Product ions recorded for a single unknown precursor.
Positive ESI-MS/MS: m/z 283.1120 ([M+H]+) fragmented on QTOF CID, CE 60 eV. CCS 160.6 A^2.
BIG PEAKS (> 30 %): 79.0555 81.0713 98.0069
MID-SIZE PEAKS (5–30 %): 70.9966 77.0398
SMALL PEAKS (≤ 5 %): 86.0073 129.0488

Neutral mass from [M+H]+: 283.1120 - 1.0073 = 282.1047 Da.
Of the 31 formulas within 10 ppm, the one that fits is C13H18N2O3S (+3.2 ppm, RDBE 6).
Observed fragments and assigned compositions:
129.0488 C5H9N2S+, loss of C8H10O3
98.0069 C4H4NS+, loss of C9H15NO3
81.0713 C6H9+, loss of C7H10N2O3S
79.0555 C6H7+, loss of C7H12N2O3S
77.0398 C6H5+, loss of C7H14N2O3S
Annotation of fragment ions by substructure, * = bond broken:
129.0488 *N(C)Cc1cscn1
98.0069 *Cc1cscn1
81.0713 *C1CCCC(*)C1
79.0555 *C1CCCC(*)C1
Identified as 3-{methyl[(1,3-thiazol-4-yl)methyl]carbamoyl}cyclohexane-1-carboxylic acid (C13H18N2O3S); SMILES: CN(Cc1cscn1)C(=O)C1CCCC(C(=O)O)C1
